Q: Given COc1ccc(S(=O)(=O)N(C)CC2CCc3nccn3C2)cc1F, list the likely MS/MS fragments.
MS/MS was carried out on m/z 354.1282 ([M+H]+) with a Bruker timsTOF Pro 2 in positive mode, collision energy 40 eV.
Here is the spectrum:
121.077|1000 122.084|555 [C7H10N2+] 354.129|515 [C16H21FN3O3S+] 82.054|268 [C4H6N2+] 150.103|200 136.098|198 95.061|114 189.002|105 [C7H6FO3S+] 96.069|97 [C5H8N2+] 107.062|97 164.119|92 135.093|57
CCS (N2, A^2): 179.8
